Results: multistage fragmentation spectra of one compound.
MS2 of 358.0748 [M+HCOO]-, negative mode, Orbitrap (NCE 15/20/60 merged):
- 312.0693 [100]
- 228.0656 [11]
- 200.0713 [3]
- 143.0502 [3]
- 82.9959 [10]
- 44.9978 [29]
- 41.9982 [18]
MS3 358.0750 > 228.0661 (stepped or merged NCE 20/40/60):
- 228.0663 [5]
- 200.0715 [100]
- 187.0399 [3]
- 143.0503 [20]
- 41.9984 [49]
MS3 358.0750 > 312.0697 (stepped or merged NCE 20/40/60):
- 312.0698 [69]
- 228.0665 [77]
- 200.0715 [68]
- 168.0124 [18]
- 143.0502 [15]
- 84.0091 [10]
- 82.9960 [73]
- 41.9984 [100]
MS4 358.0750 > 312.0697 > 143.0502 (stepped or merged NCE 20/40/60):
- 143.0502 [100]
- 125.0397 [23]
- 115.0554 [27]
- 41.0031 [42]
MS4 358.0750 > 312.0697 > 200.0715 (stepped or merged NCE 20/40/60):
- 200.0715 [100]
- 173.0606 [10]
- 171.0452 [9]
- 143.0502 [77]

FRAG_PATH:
C18H16NO5S- -(C5H6O2S)-> C13H10NO3-
C18H16NO5S- -(CH2O2)-> C17H14NO3S- -(C7H7NO2S)-> C10H7O-
C18H16NO5S- -(CH2O2)-> C17H14NO3S- -(C5H4OS)-> C12H10NO2-
Question: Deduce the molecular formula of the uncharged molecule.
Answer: C17H15NO3S
Question: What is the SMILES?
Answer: O=C(NCC(O)c1ccc(-c2ccco2)cc1)c1cccs1
Question: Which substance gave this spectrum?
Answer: N-{2-[4-(furan-2-yl)phenyl]-2-hydroxyethyl}thiophene-2-carboxamide
